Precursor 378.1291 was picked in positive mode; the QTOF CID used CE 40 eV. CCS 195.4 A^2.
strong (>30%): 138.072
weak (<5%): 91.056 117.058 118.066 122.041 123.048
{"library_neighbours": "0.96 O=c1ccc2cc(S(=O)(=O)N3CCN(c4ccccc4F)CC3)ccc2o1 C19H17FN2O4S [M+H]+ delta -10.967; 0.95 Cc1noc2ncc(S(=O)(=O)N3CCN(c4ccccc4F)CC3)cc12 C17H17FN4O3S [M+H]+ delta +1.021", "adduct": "[M+H]+", "neutral_mass": "377.1209", "formula": "C18H20FN3O3S", "rdbe": "10", "smiles": "CC1Cc2cc(S(N)(=O)=O)ccc2N1C(=O)CN(C)c1ccccc1F", "name": "1-{2-[(2-fluorophenyl)(methyl)amino]acetyl}-2-methyl-2,3-dihydro-1H-indole-5-sulfonamide"}
